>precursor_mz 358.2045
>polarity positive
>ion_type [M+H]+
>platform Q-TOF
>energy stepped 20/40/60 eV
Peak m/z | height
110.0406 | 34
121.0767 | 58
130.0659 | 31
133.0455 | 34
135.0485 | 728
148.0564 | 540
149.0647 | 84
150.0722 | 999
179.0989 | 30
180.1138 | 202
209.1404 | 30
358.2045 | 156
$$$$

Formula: C19H24FN5O. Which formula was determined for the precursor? C19H25FN5O+. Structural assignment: CN1C(=O)CC(CNC(c2cncc(F)c2)C2CC2)C1c1cnn(C)c1.
